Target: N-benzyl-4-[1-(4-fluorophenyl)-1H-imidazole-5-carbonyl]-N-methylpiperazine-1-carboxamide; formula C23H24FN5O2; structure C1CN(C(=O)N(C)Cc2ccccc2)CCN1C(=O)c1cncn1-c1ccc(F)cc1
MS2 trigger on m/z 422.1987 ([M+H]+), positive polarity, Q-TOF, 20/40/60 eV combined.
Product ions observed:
91.0547,100;113.0716,5;134.0408,17;161.0515,6;189.0464,45;253.1140,4;279.0927,3;365.1773,9;422.2001,77
CCS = 193.6
